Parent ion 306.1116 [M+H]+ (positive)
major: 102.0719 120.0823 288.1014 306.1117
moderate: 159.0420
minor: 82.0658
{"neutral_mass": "305.1039", "formula": "C14H15F4NO2", "groups": "amide; alcohol; benzene ring; pyrrolidine; trifluoromethyl", "smiles": "O=C(Cc1ccc(C(F)(F)F)cc1)N1CC(F)CC1CO", "name": "1-[(2S,4S)-4-fluoro-2-(hydroxymethyl)pyrrolidin-1-yl]-2-[4-(trifluoromethyl)phenyl]ethan-1-one", "instrument": "Bruker timsTOF Pro 2", "collision_energy": "20 eV", "ccs": "166.7"}
